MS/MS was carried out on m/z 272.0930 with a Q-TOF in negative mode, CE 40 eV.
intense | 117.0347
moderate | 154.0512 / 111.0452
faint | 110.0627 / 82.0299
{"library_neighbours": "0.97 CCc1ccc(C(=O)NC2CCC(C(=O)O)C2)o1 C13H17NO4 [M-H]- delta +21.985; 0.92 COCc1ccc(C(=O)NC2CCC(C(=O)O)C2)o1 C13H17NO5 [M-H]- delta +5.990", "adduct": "[M-H]-", "neutral_mass": "273.1001", "candidate_formulas": "C15H15NO4 (+0.6 ppm), C16H16FNS (+5.6 ppm), C13H20FNS2 (-6.7 ppm), C13H12FN5O (-8.5 ppm); 25 CHNOPSFCl formulas within 10 ppm", "formula": "C15H15NO4", "fragments": "154.0512 C7H8NO3-; 117.0347 C8H5O-; 111.0452 C6H7O2-", "smiles": "O=C(NC1CCC(C(=O)O)C1)c1cc2ccccc2o1", "name": "3-(1-benzofuran-2-amido)cyclopentane-1-carboxylic acid"}
